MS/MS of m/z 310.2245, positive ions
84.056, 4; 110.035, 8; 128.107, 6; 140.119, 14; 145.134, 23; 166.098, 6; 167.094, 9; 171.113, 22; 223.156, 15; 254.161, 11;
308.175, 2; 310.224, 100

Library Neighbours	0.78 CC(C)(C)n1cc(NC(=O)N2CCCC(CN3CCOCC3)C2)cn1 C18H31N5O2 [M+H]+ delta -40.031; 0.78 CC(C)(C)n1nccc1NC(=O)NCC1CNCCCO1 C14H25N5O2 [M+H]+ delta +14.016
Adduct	[M+H]+
Candidate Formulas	C12H28FN5O3 (-1.3 ppm), C15H27N5O2 (+2.4 ppm), C13H32N3O3P (-2.9 ppm), C12H31N5O2S (-8.5 ppm); 8 CHNOPSFCl formulas within 10 ppm
Formula	C15H27N5O2
Fragments	254.161 C11H20N5O2+, 223.156 C11H19N4O+, 171.113 C8H15N2O2+, 167.094 C7H11N4O+, 166.098 C8H12N3O+, 145.134 C7H17N2O+, 140.119 C7H14N3+, 110.035 C4H4N3O+
Smiles	CC(CN1CCOCC1)NC(=O)Nc1ccnn1C(C)(C)C
Instrument	Bruker timsTOF Pro 2
Collision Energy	20 eV
Ccs	175.7
